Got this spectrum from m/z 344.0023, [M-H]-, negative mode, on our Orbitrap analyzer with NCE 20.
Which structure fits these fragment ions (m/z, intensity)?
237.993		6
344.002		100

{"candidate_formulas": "C10H6F6N3O2P (-1.8 ppm), C11H11N3O6S2 (+1.9 ppm), C13H13Cl2N3O2S (-2.8 ppm), C12H4F5N5S (-3.4 ppm), C10H7F4NO8 (-3.5 ppm); 59 CHNOPSFCl formulas within 5 ppm", "formula": "C13H13Cl2N3O2S", "fragments": "237.993 C10H6Cl2N3-", "rdbe": "8", "smiles": "CC(C)S(=O)(=O)c1ccccc1Nc1nc(Cl)ncc1Cl"}
